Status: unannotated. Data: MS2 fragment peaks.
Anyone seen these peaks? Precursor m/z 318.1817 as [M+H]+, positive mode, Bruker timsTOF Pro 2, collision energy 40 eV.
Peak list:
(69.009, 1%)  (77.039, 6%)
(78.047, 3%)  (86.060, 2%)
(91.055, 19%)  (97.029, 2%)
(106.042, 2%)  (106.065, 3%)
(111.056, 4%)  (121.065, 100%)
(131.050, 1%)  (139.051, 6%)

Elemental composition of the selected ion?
C17H24N3O3+
Annotation, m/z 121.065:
C8H9O+
Based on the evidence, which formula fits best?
C17H23N3O3
What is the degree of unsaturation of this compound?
8
SMILES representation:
COc1cccc(CNC(=O)CCCc2nc(C(C)C)no2)c1
Compound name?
N-[(3-methoxyphenyl)methyl]-4-[3-(propan-2-yl)-1,2,4-oxadiazol-5-yl]butanamide
